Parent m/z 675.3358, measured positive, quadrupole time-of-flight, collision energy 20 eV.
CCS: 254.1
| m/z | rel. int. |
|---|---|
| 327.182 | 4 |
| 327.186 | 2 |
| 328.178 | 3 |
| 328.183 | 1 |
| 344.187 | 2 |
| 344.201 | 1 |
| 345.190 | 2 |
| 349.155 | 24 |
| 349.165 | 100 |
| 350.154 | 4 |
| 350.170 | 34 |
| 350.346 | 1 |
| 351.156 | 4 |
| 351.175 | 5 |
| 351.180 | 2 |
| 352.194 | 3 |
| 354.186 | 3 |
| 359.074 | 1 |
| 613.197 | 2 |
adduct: [2M+Na]+
neutral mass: 326.1743
formula: C18H22N4O2
